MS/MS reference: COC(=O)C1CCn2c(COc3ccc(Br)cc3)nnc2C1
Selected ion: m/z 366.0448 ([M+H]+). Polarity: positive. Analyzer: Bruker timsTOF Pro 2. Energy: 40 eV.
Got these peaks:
abundant (over 30%):
136.087 [C7H10N3+] 195.101
less abundant (5 to 30%):
134.072 [C7H8N3+] 180.078 [C8H10N3O2+] 194.093 [C9H12N3O2+]
low abundance (up to 5%):
270.123 [C15H16N3O2+]
